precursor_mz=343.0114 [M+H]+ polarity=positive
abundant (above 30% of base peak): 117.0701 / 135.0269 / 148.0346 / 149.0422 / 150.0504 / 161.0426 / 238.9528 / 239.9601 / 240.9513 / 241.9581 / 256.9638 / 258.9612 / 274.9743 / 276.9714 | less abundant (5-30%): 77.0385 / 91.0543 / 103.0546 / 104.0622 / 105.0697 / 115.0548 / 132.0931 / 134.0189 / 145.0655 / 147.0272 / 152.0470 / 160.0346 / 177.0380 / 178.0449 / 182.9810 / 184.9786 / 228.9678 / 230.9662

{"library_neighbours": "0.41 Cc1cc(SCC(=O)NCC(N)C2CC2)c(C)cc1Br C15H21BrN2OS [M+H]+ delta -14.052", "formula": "C13H15BrN2O2S", "fragments": "274.9743 C10H12BrO2S+, 256.9638 C10H10BrOS+, 150.0504 C9H10S+, 149.0422 C9H9S+, 148.0346 C9H8S+", "rdbe": "7", "groups": "benzene ring, pyrazole, aryl bromide", "smiles": "Cc1cc(S(=O)(=O)n2cccn2)c(C(C)C)cc1Br", "instrument": "Bruker timsTOF Pro 2", "collision_energy": "20/40/60 eV combined", "ccs": "167.4"}
